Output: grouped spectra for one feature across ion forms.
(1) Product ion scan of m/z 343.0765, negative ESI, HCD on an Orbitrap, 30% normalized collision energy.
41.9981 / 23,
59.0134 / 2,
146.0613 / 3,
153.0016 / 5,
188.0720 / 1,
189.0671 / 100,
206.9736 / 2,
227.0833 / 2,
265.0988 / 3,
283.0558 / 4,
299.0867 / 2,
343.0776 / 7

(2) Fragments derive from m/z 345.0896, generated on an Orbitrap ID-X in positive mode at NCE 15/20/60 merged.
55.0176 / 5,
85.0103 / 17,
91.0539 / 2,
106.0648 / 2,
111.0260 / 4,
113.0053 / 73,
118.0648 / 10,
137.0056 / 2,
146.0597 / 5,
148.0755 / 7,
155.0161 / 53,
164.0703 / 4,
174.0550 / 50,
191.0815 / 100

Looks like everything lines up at 344.0838 from 343.0765 as [M-H]-, 344.0823 from 345.0896 as [M+H]+ neutral.
1. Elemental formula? C17H16N2O4S
2. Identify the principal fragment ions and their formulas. from the [M+H]+ precursor, 191.0815 C10H11N2O2+; 174.0550 C10H8NO2+; 155.0161 C7H7O2S+; 118.0648 C8H8N+; 85.0103 C4H5S+
3. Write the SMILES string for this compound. OC(=O)CC(NC(=O)c1ccc2c(c1)CCC(=O)N2)c1cccs1
